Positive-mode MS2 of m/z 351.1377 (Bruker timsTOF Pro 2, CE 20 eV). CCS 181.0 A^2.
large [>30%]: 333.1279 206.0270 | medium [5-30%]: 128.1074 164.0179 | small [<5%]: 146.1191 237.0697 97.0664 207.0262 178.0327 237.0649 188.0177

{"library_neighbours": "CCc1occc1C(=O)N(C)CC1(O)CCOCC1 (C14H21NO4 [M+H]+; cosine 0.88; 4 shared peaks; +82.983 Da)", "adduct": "[M+H]+", "formula": "C17H22N2O4S", "fragments": "333.1279 C17H21N2O3S+; 206.0270 C10H8NO2S+; 128.1074 C7H14NO+", "rdbe": "8", "smiles": "CN(CC1(O)CCOCC1)C(=O)CC1Sc2ccccc2NC1=O", "name": "N-[(4-hydroxyoxan-4-yl)methyl]-N-methyl-2-(3-oxo-3,4-dihydro-2H-1,4-benzothiazin-2-yl)acetamide"}
